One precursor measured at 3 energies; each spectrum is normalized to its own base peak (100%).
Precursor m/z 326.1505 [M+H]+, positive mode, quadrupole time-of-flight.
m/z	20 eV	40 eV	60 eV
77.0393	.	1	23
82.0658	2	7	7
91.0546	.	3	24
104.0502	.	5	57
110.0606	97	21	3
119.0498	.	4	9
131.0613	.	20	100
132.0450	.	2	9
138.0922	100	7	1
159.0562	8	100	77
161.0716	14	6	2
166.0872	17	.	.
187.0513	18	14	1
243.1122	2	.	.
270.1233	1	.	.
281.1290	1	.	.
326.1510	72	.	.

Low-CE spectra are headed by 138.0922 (C8H12NO+); high-CE spectra are headed by 131.0613 (C8H7N2+).
Interpreted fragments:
187.0513 C10H7N2O2+; 161.0716 C9H9N2O+; 159.0562 C9H7N2O+; 138.0922 C8H12NO+; 131.0613 C8H7N2+; 110.0606 C6H8NO+; 104.0502 C7H6N+; 91.0546 C7H7+
State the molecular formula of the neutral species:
C18H19N3O3
Elucidated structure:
CCc1noc(CC)c1Cc1nc(-c2ccc3c(c2)CCO3)no1
